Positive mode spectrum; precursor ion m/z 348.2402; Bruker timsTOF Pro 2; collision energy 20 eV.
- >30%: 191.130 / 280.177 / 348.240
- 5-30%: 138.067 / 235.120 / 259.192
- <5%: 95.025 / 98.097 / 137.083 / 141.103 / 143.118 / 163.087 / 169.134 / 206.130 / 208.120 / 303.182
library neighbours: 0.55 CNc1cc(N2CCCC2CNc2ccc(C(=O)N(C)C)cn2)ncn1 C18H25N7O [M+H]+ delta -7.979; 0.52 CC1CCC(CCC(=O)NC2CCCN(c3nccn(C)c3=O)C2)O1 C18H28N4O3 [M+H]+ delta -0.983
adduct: [M+H]+
candidate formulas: C18H29N5O2 (+2.3 ppm), C16H34N3O3P (-2.5 ppm), C18H37NOS2 (+3.6 ppm), C15H33N5O2S (-7.4 ppm); 13 CHNOPSFCl formulas within 10 ppm
formula: C18H29N5O2
smiles: CN(C)C(=O)N1CCN(C(=O)c2ccnn2C2CCCC2)C(C)(C)C1
